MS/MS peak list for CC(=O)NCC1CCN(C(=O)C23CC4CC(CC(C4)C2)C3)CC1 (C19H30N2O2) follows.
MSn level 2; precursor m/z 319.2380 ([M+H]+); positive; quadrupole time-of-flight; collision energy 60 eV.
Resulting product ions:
- +++ over 30%: 135.117 [C10H15+]
- ++ 5 to 30%: 93.070 [C7H9+] / 107.086 [C8H11+] / 79.054 [C6H7+] / 77.039 [C6H5+] / 91.055 / 81.070 [C6H9+]
- + up to 5%: 67.054 [C5H7+]
Collision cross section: 178.1
